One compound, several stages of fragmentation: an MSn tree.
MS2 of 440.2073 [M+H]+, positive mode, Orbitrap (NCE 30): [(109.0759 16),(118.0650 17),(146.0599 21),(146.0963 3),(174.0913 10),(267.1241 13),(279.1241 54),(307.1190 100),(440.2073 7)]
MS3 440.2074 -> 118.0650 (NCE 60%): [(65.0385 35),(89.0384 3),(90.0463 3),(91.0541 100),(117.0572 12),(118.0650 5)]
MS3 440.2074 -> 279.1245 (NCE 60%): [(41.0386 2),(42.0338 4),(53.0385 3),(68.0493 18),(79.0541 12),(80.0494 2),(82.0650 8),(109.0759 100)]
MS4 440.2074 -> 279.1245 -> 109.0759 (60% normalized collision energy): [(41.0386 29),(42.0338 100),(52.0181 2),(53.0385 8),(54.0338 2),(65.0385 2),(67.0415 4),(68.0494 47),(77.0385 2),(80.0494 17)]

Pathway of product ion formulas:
C26H26N5O2+ -(C18H18N4O2)-> C8H8N+
C26H26N5O2+ -(C10H11NO)-> C16H15N4O+
Molecular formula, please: C26H25N5O2
2D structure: Cc1cc(C)n(-c2nc(-c3ccccc3)cc(=O)n2CC(=O)N2CCCc3ccccc32)n1
